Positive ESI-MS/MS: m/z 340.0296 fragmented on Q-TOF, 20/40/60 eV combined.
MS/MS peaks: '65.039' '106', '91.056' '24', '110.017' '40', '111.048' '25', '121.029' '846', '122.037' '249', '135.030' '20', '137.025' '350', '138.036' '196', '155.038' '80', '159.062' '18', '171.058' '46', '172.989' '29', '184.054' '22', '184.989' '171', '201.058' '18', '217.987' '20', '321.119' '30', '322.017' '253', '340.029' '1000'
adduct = [M+H]+
formula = C14H10FNO6S
smiles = O=C(O)c1ccc(NS(=O)(=O)c2ccc3c(c2)OCO3)cc1F
name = 4-(1,3-dioxaindane-5-sulfonamido)-2-fluorobenzoic acid
